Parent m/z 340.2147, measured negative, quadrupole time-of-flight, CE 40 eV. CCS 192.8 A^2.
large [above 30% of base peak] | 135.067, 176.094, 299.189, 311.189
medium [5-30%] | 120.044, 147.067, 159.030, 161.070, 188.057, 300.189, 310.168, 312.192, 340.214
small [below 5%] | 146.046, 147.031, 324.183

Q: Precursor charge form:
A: [M-H]-
Q: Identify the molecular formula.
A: C19H27N5O
Q: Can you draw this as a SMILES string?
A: Cn1cc(-c2nn(C)cc2NC(=O)C2CCC3CCCCC3C2)cn1
Q: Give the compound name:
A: N-{1,1'-dimethyl-1H,1'H-[3,4'-bipyrazol]-4-yl}-decahydronaphthalene-2-carboxamide
